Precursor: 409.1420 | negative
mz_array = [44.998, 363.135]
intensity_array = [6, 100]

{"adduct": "[M+HCOO]-", "neutral_mass": "364.1423", "candidate_formulas": "C8H26Cl2N10S (-0.5 ppm), C15H26Cl2N4O2 (+1.4 ppm), C21H26ClFS (+2.8 ppm), C13H22ClFN6O3 (+3.3 ppm), C21H20N2O4 (+4.1 ppm); 45 CHNOPSFCl formulas within 5 ppm", "formula": "C21H20N2O4", "neutral_losses": "CH2O2 (formic acid from the adduct) to 363.135", "smiles": "COc1ccc(CC(=O)Nc2cccc(C(=O)NCc3ccco3)c2)cc1", "instrument": "Orbitrap ID-X", "collision_energy": "15% (normalized)"}
